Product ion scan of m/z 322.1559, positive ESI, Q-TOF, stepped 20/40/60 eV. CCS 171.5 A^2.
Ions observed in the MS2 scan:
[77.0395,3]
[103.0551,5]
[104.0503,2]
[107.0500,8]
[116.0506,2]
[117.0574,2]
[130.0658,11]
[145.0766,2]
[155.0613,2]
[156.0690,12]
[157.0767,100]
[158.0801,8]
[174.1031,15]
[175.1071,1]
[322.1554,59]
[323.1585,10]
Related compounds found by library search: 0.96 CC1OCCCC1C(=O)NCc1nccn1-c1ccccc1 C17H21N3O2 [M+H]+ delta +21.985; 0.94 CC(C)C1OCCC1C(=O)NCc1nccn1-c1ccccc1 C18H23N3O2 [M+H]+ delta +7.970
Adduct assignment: [M+H]+
State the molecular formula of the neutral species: C19H19N3O2
Class-specific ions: 107.0500 = hydroxybenzyl; 77.0395 = phenyl
Propose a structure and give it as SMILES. O=C(CCc1ccc(O)cc1)NCc1nccn1-c1ccccc1
Name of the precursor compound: 3-(4-hydroxyphenyl)-N-[(1-phenyl-1H-imidazol-2-yl)methyl]propanamide
